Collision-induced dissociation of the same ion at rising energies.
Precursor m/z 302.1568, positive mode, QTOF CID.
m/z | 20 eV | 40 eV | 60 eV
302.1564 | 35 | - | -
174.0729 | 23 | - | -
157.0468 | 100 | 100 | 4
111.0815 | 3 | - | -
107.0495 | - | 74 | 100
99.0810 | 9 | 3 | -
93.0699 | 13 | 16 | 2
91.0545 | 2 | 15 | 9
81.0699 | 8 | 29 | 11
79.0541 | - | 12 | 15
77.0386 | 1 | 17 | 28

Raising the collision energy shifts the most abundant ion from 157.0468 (C8H7F2O+) to 107.0495 (C7H7O+).
1. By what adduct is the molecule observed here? [M+H]+
2. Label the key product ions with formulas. 174.0729 C8H10F2NO+, 157.0468 C8H7F2O+, 107.0495 C7H7O+, 93.0699 C7H9+, 91.0545 C7H7+, 81.0699 C6H9+, 79.0541 C6H7+, 77.0386 C6H5+
3. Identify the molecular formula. C15H21F2NO3
4. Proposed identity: 2-[4-({[4-(difluoromethoxy)phenyl]methyl}amino)oxan-4-yl]ethan-1-ol
5. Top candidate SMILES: OCCC1(NCc2ccc(OC(F)F)cc2)CCOCC1
